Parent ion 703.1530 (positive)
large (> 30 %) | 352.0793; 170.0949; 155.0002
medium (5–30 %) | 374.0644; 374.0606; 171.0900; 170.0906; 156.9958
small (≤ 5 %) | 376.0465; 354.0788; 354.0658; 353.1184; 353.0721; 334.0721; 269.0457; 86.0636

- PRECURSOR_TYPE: [2M+H]+
- Suggest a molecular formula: C15H17N3O3S2
- Identity: (3S,5R)-5-(3-methyl-1,2,4-oxadiazol-5-yl)-1-{4H,6H,7H-thieno[3,2-c]thiopyran-4-carbonyl}pyrrolidin-3-ol
- Elucidated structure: Cc1noc(C2CC(O)CN2C(=O)C2SCCc3sccc32)n1
- MS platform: Bruker timsTOF Pro 2
- Which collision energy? 40 eV
